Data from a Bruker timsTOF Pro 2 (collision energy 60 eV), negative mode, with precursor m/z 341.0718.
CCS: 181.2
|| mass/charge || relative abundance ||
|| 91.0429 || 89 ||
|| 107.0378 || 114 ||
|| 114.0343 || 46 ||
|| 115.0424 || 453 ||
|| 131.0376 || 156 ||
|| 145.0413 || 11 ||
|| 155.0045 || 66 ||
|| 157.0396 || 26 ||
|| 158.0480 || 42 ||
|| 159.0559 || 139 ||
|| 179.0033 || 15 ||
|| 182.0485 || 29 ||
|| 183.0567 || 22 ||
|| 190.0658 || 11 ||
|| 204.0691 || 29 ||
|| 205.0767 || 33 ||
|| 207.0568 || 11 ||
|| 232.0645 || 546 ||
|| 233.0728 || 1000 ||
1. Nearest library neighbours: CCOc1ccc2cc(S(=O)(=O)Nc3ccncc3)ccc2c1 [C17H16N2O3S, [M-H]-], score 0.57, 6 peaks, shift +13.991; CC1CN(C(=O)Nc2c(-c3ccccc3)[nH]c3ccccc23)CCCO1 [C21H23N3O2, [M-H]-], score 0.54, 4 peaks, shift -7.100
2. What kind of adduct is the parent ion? [M-H]-
3. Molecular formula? C16H14N4O3S
4. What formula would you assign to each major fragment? 91.0429 C6H5N-
5. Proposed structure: CS(=O)(=O)c1ccc(NC(=O)c2ccccc2-n2ccnn2)cc1
